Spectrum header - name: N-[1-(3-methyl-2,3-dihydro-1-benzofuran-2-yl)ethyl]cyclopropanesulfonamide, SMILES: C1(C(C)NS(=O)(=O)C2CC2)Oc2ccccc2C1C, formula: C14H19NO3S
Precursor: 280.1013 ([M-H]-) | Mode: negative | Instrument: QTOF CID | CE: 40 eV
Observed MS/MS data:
strong (>30%): 120.012 160.043 105.002
medium (5-30%): 79.982 133.065
weak (<5%): 78.974 121.065 176.108 63.964 119.049 146.028
